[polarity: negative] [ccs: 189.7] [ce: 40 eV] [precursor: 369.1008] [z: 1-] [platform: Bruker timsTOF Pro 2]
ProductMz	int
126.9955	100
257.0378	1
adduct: [M-H]-
neutral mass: 370.1084
formula: C20H19ClN2O3
groups: amide; secondary amine; benzene ring; pyrrolidine; furan; aryl chloride
smiles: O=C(NC1CCNC1)c1oc2ccccc2c1COc1ccccc1Cl
